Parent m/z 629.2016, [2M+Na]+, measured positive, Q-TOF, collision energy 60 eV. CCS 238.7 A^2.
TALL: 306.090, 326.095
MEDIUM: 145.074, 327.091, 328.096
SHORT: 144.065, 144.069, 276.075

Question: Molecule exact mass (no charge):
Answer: 303.1053
Question: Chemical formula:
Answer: C12H18FN3O3S
Question: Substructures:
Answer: alcohol; sulfonamide; pyrrolidine; imidazole
Question: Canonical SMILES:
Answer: O=S(=O)(c1cn2c(n1)CCCC2)N1CCC(F)(CO)C1
